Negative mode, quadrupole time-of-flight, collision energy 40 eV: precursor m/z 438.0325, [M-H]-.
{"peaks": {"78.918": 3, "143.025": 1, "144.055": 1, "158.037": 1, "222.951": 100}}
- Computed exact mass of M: 439.0392
- Molecular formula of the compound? C18H14BrN7O2
- Annotated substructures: amide; benzene ring; pyrimidine; aryl bromide
- Compound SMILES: O=C(CCn1cnc2ccc(Br)cc2c1=O)Nc1cccc(-n2cnnn2)c1
- Name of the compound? 3-(6-bromo-4-oxo-3,4-dihydroquinazolin-3-yl)-N-[3-(1H-1,2,3,4-tetrazol-1-yl)phenyl]propanamide
